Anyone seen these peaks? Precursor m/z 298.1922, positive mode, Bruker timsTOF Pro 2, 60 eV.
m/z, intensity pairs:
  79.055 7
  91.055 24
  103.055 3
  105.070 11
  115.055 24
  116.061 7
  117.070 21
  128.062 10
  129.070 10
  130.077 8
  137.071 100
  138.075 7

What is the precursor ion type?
[M+H]+
What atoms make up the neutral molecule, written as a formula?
C18H23N3O
Which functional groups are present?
amide; benzene ring; pyrazole
2D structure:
CCC1c2ccccc2CCN1C(=O)c1c(C)nn(C)c1C
